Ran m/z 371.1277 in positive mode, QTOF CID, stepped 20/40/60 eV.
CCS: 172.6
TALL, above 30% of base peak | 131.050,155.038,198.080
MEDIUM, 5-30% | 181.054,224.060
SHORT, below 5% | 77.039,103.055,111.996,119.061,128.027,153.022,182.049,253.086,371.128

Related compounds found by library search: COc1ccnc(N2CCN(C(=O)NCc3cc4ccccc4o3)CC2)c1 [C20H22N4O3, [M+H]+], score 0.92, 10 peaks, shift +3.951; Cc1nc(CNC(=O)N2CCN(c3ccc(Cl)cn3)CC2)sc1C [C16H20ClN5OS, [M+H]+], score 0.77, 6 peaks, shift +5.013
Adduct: [M+H]+
Theoretical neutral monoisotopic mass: 370.1197
Candidate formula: C19H19ClN4O2
Which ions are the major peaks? 224.060 C10H11ClN3O+, 198.080 C9H13ClN3+, 182.049 C8H9ClN3+, 181.054 C9H10ClN2+, 155.038 C7H8ClN2+, 131.050 C9H7O+, 111.996 C5H3ClN+, 103.055 C8H7+
Key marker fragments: 77.039 = phenyl
What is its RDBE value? 12
Molecular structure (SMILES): N(Cc1cc2ccccc2o1)C(=O)N1CCN(c2ccc(Cl)cn2)CC1
